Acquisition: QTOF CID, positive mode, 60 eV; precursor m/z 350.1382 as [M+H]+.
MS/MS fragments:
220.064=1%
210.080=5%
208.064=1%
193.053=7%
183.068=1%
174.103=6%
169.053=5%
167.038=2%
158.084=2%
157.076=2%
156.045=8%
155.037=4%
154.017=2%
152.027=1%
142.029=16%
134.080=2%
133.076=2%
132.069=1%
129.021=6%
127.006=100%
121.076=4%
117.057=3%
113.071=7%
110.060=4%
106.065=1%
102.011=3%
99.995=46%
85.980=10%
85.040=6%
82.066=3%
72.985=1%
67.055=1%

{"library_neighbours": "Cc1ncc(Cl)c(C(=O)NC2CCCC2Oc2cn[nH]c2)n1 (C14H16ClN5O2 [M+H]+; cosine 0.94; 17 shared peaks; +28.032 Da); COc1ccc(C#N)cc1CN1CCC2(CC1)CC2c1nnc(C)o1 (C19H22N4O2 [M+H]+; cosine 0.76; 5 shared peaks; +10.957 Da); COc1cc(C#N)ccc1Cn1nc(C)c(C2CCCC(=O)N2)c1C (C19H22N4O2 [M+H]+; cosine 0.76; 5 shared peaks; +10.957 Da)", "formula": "C16H20ClN5O2", "precursor_ion": "C16H21ClN5O2+", "fragments": "210.080 C10H13ClN3+; 174.103 C10H12N3+; 129.021 C5H6ClN2+; 127.006 C5H4ClN2+; 121.076 C7H9N2+; 113.071 C5H9N2O+; 110.060 C6H8NO+; 85.040 C3H5N2O+", "rdbe": "9", "smiles": "C1CC(NC(=O)c2nc(C)ncc2Cl)C(Oc2cnn(CC)c2)C1", "name": "5-chloro-N-[(1S,2R)-2-[(1-ethyl-1H-pyrazol-4-yl)oxy]cyclopentyl]-2-methylpyrimidine-4-carboxamide"}
